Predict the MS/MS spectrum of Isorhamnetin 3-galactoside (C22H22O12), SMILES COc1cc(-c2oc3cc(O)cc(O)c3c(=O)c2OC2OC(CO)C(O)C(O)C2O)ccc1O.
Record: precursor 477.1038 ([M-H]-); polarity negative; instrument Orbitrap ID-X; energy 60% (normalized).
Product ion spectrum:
243.0287 : 100, 271.0233 : 77, 285.0388 : 37, 257.0443 : 26, 270.0156 : 22, 299.0179 : 14, 242.0208 : 14, 227.0341 : 8
